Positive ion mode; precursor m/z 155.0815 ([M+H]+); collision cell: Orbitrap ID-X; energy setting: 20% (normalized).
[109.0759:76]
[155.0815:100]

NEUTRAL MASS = 154.0742
FORMULA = C7H10N2O2
